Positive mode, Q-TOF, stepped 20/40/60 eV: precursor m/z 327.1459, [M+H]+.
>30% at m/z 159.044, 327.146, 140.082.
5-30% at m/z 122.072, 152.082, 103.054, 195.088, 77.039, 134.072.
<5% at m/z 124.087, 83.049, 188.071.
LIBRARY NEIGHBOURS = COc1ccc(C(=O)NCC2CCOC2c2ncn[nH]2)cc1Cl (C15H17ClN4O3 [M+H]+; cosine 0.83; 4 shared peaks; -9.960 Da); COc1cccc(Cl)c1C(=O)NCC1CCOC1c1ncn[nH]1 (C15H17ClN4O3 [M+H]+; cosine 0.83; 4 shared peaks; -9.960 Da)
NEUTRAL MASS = 326.1379
FORMULA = C17H18N4O3
DIAGNOSTIC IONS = 77.039 = phenyl
SMILES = Cc1c(C(=O)NCC2CCOC2c2ncn[nH]2)oc2ccccc12
NAME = rac-3-methyl-N-{[(2R,3R)-2-(1H-1,2,4-triazol-5-yl)oxolan-3-yl]methyl}-1-benzofuran-2-carboxamide
